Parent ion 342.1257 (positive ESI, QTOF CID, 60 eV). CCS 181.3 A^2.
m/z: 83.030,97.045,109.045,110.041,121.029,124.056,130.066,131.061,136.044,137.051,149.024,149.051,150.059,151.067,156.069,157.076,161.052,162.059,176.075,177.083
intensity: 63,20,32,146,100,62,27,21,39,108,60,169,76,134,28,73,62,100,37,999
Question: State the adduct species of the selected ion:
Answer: [M+H]+
Question: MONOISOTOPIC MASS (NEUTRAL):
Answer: 341.1176
Question: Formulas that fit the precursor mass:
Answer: C18H16FN3O3 (+2.5 ppm), C10H15N9O5 (-3.5 ppm), C21H15N3O2 (+5.9 ppm), C15H17F6NO (-8.8 ppm); 64 CHNOPSFCl formulas within 10 ppm
Question: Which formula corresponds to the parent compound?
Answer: C18H16FN3O3
Question: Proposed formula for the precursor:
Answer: C18H17FN3O3+
Question: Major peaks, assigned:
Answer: 177.083 C10H10FN2+; 162.059 C9H7FN2+; 151.067 C8H8FN2+; 149.051 C8H6FN2+; 137.051 C7H6FN2+
Question: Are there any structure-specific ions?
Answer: 109.045 = fluorobenzyl
Question: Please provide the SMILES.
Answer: Cn1c(CCNC(=O)c2cccc(C(=O)O)c2)nc2c(F)cccc21
